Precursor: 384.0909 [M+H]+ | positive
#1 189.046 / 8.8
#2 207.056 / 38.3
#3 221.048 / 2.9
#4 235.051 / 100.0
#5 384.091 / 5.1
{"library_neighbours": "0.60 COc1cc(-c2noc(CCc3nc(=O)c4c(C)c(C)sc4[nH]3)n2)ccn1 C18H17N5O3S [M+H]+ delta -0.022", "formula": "C20H15ClFN3O2", "smiles": "O=C(c1nn(-c2ccc(F)cc2)ccc1=O)N1CCCc2cc(Cl)ccc21", "instrument": "Orbitrap ID-X", "collision_energy": "30% (normalized)"}
